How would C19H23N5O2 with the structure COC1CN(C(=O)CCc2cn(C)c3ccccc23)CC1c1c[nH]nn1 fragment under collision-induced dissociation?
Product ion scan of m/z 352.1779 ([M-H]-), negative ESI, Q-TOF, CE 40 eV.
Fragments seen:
mz <- c(320.153, 167.094, 158.097, 135.068, 108.057, 107.061, 80.051)
intensity <- c(4, 100, 3, 33, 9, 5, 3)
ann <- c("C18H18N5O-", "C7H11N4O-", "C11H12N-", "C6H7N4-", "C5H6N3-", "C6H7N2-", "C5H6N-")
CCS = 185.1
